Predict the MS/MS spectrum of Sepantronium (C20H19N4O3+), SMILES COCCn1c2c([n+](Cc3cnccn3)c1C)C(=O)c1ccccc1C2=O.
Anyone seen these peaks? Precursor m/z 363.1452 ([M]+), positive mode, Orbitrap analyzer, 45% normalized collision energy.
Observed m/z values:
- major [above 30% of base peak]: 111.055 59.049 [C3H7O+] 305.104 [C17H13N4O2+] 93.044 [C5H5N2+]
- moderate [5-30%]: 66.033 363.146 [C20H19N4O3+] 287.093 [C17H11N4O+] 264.077
